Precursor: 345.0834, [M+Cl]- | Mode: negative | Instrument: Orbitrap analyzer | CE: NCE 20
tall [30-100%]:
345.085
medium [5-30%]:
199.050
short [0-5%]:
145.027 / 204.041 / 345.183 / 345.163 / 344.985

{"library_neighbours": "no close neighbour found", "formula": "C18H18N2OS"}
